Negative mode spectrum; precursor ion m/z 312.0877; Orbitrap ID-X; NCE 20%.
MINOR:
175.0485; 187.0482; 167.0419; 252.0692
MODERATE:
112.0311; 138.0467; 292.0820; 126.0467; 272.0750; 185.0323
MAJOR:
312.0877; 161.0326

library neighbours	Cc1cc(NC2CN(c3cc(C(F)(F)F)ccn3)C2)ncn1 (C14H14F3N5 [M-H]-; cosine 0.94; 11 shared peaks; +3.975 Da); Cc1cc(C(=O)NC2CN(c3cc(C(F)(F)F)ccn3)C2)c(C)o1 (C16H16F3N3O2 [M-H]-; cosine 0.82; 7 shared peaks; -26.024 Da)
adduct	[M-H]-
neutral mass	313.0951
candidate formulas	C13H11F4N5 (-0.3 ppm), C9H16F5NO5 (+0.4 ppm), C8H17FN5O5P (-0.5 ppm), C10H21ClN3O4P (-2.7 ppm), C11H16N5O4P (+3.1 ppm); 25 CHNOPSFCl formulas within 5 ppm
formula	C13H11F4N5
groups	pyridine; pyrimidine; trifluoromethyl; aryl fluoride
smiles	Fc1cncnc1NC1CN(c2cc(C(F)(F)F)ccn2)C1
